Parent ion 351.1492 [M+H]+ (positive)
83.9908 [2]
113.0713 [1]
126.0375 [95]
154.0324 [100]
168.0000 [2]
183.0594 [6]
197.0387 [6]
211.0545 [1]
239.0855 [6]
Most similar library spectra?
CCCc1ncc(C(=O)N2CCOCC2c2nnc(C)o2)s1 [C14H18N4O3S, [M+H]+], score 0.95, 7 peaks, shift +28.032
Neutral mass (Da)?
350.1413
Formula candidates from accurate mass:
C13H23FN4O4S (-1.4 ppm), C10H21F3N4O6 (+1.7 ppm), C16H22N4O3S (+1.9 ppm), C10H24F2N4O5S (-4.6 ppm), C13H23F5N2OS (-9.1 ppm); 72 CHNOPSFCl formulas within 10 ppm
Chemical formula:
C16H22N4O3S
Major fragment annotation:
183.0594 C8H11N2OS+; 154.0324 C7H8NOS+; 126.0375 C6H8NS+
Which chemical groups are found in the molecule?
amide; morpholine; thiazole
What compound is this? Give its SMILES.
CCCc1ncc(C(=O)N2CCOCC2c2nnc(C(C)C)o2)s1
Chemical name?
3-[5-(propan-2-yl)-1,3,4-oxadiazol-2-yl]-4-(2-propyl-1,3-thiazole-5-carbonyl)morpholine
MS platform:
Bruker timsTOF Pro 2
CE:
40 eV
Collision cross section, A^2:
189.2
